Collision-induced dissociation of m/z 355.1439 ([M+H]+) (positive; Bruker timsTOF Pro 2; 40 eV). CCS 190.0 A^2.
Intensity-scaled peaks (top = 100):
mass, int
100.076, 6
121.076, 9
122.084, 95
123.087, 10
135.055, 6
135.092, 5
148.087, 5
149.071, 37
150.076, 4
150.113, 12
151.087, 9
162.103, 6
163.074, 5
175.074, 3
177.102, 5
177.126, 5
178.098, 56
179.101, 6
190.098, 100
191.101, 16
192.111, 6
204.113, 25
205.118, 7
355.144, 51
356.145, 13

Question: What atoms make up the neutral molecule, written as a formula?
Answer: C15H22N4O4S
Question: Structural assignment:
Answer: CN(C)c1ccc(C(=O)N2CC(S(=O)(=O)N3CCOCC3)C2)cn1
Question: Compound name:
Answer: N,N-dimethyl-5-[3-(morpholine-4-sulfonyl)azetidine-1-carbonyl]pyridin-2-amine
